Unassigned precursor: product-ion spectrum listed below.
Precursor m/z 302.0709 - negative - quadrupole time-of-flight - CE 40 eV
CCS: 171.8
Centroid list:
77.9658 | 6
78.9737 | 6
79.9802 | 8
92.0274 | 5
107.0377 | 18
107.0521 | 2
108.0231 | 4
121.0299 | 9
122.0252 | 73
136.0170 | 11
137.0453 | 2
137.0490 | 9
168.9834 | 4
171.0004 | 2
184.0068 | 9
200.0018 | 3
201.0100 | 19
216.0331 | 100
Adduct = [M-H]-
Neutral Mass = 303.0777
Precursor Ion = C12H16NO6S-
Fragments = 216.0331 C8H10NO4S-; 201.0100 C7H7NO4S-; 184.0068 C7H6NO3S-; 121.0299 C7H5O2-; 79.9802 H2NO2S-
Formula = C12H17NO6S
Rdbe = 5
Groups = carboxylic acid, methoxy, sulfonamide, benzene ring
Smiles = COc1ccc(S(=O)(=O)NCC(C)C(=O)O)c(OC)c1
